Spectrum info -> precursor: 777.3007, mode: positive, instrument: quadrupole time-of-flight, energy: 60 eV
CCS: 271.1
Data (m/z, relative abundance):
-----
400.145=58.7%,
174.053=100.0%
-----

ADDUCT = [2M+Na]+
NEUTRAL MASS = 377.1551
PRECURSOR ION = C38H42F4N6NaO6+
FRAGMENTS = 174.053 C8H9NNaO2+
FORMULA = C19H21F2N3O3
RDBE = 10
GROUPS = amide; alcohol; aniline nitrogen; benzene ring; pyridine; piperazine; aryl fluoride
SMILES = CC(O)(Cn1ccccc1=O)C(=O)N1CCN(c2c(F)cccc2F)CC1
NAME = 1-{3-[4-(2,6-difluorophenyl)piperazin-1-yl]-2-hydroxy-2-methyl-3-oxopropyl}-1,2-dihydropyridin-2-one
